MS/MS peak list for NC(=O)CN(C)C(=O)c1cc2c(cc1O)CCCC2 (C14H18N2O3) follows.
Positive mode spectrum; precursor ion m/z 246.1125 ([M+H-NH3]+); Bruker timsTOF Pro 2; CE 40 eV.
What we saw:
91.0545 11 C7H7+
107.0492 5 C7H7O+
117.0697 3 C9H9+
119.0855 6 C9H11+
132.0576 5 C9H8O+
147.0820 3 C10H11O+
175.0758 100 C11H11O2+
Collision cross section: 156.3
